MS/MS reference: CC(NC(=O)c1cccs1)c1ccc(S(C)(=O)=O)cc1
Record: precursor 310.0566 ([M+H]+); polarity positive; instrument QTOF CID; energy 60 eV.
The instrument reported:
mz | 77.0385 | 82.9950 | 85.0106 | 91.0545 | 93.0703 | 102.0465 | 103.0545 | 110.9902 | 121.0653 | 128.0170
norm. int. | 90.5 | 6.9 | 24.6 | 58.4 | 27.7 | 2.3 | 70.2 | 100.0 | 43.6 | 2.8
CCS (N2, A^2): 175.9
